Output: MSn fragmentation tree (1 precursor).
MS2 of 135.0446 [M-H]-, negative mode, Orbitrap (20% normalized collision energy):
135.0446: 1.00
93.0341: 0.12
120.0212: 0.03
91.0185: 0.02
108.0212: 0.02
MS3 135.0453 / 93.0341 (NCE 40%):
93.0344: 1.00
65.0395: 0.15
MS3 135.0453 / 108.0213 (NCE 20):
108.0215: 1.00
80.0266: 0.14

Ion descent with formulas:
C8H7O2-, minus C2H2O gives C6H5O-
C8H7O2-, minus C2H3 gives C6H4O2-
- Molecular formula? C8H8O2
- Can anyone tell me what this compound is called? 4'-Hydroxyacetophenone
- Enter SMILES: CC(=O)c1ccc(O)cc1
